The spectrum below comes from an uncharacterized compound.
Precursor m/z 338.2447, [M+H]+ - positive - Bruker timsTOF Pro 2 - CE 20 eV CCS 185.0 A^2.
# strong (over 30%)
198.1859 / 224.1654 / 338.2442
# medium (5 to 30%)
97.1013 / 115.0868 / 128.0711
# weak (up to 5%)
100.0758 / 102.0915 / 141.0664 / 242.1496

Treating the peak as [M+H]+ leaves a neutral of 338.2447 - 1.0073 = 337.2374 Da.
Of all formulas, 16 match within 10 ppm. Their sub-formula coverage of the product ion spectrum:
C18H31N3O3 +2.6 ppm, 99%
C13H32ClN7O +5.2 ppm, 43%
C12H32N7O2P +5.7 ppm, 99%
C11H28FN9O2 +7.2 ppm, 67%
Result: C18H31N3O3 (+2.6 ppm, RDBE 5). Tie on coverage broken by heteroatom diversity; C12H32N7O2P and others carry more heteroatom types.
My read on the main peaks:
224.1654 C13H22NO2+, loss of C5H10N2O
198.1859 C12H24NO+, loss of C6H8N2O2
128.0711 C6H10NO2+, loss of C12H22N2O
115.0868 C5H11N2O+, loss of C13H21NO2
97.1013 C7H13+, loss of C11H19N3O3
Explained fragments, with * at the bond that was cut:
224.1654 *C(=O)N(CC1CCCO1)C1CCC(C)CC1
198.1859 *N(CC1CCCO1)C1CCC(C)CC1
128.0711 *C(=O)N(*)CC1CCCO1
115.0868 *NC1CCN(C)C1=O
The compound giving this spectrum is 3-(1-methyl-2-oxopyrrolidin-3-yl)-1-(4-methylcyclohexyl)-1-[(oxolan-2-yl)methyl]urea, C18H31N3O3, SMILES CN1CCC(NC(=O)N(CC2CCCO2)C2CCC(C)CC2)C1=O.
